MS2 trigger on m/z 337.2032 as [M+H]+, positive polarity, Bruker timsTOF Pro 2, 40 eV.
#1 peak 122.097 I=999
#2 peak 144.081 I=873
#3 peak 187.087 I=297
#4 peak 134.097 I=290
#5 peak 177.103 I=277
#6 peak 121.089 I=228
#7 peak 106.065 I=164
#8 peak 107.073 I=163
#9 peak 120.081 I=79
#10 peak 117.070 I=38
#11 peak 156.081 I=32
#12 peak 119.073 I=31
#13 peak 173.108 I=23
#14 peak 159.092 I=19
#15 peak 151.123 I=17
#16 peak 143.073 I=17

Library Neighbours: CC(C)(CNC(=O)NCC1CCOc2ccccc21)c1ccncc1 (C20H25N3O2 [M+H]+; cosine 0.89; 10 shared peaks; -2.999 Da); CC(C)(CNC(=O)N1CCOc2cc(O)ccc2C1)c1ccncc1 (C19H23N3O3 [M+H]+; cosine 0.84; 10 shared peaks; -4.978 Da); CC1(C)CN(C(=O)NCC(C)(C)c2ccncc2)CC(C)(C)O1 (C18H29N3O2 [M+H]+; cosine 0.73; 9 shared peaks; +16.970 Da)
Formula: C20H24N4O
Smiles: CC(C)(CNC(=O)NCCc1cccc2[nH]ccc12)c1ccncc1
